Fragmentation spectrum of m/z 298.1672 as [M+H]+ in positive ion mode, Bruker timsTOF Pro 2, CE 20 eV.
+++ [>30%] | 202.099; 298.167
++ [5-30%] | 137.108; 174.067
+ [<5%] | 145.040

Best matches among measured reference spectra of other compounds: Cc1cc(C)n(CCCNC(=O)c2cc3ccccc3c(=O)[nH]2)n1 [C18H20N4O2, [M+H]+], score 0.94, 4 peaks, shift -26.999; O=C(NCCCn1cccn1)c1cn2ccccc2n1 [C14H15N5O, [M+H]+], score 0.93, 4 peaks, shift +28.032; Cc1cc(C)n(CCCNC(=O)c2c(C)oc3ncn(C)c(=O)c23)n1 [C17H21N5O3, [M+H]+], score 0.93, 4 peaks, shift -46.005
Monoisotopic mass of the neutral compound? 297.1590
Assigned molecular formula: C16H19N5O
Formula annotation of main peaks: 202.099 C11H12N3O+; 174.067 C9H8N3O+; 137.108 C8H13N2+
Which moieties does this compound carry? amide; pyridine; imidazole; pyrazole
Best-matching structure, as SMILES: Cc1cc(C)n(CCCNC(=O)c2cn3ccccc3n2)n1
Record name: N-[3-(3,5-dimethyl-1H-pyrazol-1-yl)propyl]imidazo[1,2-a]pyridine-2-carboxamide
